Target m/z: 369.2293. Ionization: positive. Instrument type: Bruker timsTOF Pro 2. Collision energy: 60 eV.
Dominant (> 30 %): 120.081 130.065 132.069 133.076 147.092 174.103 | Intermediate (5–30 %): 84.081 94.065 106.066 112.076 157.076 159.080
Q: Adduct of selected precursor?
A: [M+H]+
Q: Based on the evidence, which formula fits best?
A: C21H28N4O2
Q: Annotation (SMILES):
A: Cc1ccccc1-n1nccc1NC(=O)C1CCN(C(=O)C(C)(C)C)CC1
